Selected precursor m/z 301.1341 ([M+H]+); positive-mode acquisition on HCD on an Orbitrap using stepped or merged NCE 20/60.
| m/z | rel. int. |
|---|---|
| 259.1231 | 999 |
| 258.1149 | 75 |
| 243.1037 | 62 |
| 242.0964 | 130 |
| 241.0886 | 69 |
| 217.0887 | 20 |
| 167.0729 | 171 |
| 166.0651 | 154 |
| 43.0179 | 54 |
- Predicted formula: C20H16N2O
- MS2 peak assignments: 259.1231 C18H15N2+, 258.1149 C18H14N2+, 243.1037 C18H13N+, 242.0964 C18H12N+, 241.0886 C18H11N+, 167.0729 C12H9N+, 166.0651 C12H8N+, 43.0179 C2H3O+
- how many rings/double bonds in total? 14
- Structural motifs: amide, benzene ring, indole
- So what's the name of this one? GeA-69
- Top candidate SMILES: CC(=O)Nc1ccccc1-c1cccc2c1[nH]c1ccccc12
